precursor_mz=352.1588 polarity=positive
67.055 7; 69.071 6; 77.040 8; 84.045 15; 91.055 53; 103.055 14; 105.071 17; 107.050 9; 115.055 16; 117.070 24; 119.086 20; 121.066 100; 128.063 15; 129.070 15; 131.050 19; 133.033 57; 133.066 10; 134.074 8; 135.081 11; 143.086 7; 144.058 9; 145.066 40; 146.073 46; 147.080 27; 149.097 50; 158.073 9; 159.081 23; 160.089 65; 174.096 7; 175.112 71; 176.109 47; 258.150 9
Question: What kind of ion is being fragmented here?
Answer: [M+H]+
Question: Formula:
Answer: C18H25NO4S
Question: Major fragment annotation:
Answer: 176.109 C8H18NOS+, 175.112 C12H15O+, 160.089 C11H12O+, 149.097 C10H13O+, 146.073 C10H10O+, 133.033 C5H9O2S+, 121.066 C8H9O+, 91.055 C7H7+
Question: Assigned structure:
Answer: COc1ccc2c(c1)CC(C)N(C(=O)CC1CCS(=O)(=O)C1)C2C
Question: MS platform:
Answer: Bruker timsTOF Pro 2
Question: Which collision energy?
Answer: 60 eV
Question: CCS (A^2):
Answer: 183.3
